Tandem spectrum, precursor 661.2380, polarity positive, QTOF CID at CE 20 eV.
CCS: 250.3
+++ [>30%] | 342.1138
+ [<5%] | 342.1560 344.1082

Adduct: [2M+Na]+
Which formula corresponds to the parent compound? C17H21NO3S
MS2 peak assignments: 342.1138 C17H21NNaO3S+
